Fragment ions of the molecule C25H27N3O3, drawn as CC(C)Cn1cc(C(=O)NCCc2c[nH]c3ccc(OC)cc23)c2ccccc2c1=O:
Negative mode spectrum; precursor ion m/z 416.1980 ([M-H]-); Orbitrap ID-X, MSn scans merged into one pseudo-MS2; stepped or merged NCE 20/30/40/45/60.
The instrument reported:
41.998 44
144.045 100
145.052 12
198.091 8
200.058 4
243.112 6
401.173 6
416.196 77
